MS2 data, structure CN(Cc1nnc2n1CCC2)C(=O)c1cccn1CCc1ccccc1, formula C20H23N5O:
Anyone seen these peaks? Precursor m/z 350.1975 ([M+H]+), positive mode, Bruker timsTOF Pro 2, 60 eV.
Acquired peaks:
77.0392:150[C6H5+] 79.0548:152[C6H7+] 80.0504:137[C5H6N+] 103.0547:328[C8H7+] 105.0703:999[C8H9+] 128.0499:71 131.0495:293 153.0701:91[C12H9+] 155.0731:82 168.0811:298[C12H10N+] 170.0967:213[C12H12N+] 180.0813:258[C13H10N+]
